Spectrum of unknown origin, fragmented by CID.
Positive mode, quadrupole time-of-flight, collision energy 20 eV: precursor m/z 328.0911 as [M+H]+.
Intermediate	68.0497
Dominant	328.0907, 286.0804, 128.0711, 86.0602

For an [M+H]+ ion, the uncharged species has mass 328.0911 - 1.0073 = 327.0838 Da.
Accurate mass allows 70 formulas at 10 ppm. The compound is C14H12F3N3O3 (+2.3 ppm, 9 rings plus double bonds).
Going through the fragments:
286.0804 C12H11F3N3O2+, loss of ketene (C2H2O)
128.0711 C6H10NO2+, loss of C8H3F3N2O
86.0602 C4H8NO+, loss of C10H5F3N2O2
68.0497 C4H6N+, loss of C10H7F3N2O3
Suggested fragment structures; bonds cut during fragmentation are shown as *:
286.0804 *N1CC(O)CC1c1nc(-c2cc(F)c(F)c(F)c2)no1
128.0711 *C1CC(O)CN1C(C)=O
86.0602 *C1CC(O)CN1*
The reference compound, CC(=O)N1CC(O)CC1c1nc(-c2cc(F)c(F)c(F)c2)no1, has the formula C14H12F3N3O3.
